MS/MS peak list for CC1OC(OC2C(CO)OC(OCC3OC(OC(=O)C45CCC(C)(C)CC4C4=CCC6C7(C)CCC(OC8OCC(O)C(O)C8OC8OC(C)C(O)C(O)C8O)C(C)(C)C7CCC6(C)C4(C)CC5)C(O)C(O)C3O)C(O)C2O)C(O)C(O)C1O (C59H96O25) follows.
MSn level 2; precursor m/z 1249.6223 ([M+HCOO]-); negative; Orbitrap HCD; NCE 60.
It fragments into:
tall (30-100%): m/z 71.0132 [C3H3O2-] 73.0289 [C3H5O2-] 85.0288 [C4H5O2-] 101.0237 [C4H5O3-]
medium (5-30%): m/z 59.0133 [C2H3O2-] 83.0133 [C4H3O2-] 87.0081 [C3H3O3-] 89.0240 [C3H5O3-] 97.0288 [C5H5O2-] 113.0237 [C5H5O3-] 115.0393 [C5H7O3-] 125.0238 [C6H5O3-] 131.0342 [C5H7O4-] 455.3519 733.4545
